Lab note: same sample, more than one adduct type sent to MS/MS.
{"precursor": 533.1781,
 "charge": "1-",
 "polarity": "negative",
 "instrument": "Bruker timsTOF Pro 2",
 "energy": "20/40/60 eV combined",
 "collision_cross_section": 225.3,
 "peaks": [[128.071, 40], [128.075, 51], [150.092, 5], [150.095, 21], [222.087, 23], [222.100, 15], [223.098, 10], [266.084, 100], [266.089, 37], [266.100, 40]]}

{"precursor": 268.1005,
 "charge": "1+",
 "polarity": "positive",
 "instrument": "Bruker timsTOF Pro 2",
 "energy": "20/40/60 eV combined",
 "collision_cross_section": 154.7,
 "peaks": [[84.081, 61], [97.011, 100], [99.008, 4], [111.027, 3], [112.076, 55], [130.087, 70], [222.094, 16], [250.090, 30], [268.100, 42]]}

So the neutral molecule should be 267.0927 from 533.1781 as [2M-H]-, 267.0932 from 268.1005 as [M+H]+.
What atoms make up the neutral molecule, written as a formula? C13H17NO3S. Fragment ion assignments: from the [2M-H]- precursor, 266.084 C13H16NO3S-, 150.092 C9H12NO-, 128.071 C6H10NO2-. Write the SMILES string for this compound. O=C(CCc1cccs1)N1CCCC(C(=O)O)C1.
